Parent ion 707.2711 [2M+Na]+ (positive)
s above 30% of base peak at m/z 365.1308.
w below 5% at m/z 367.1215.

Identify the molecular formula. C16H23FN2O3S. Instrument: Bruker timsTOF Pro 2. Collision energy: 40 eV. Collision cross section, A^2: 247.5.
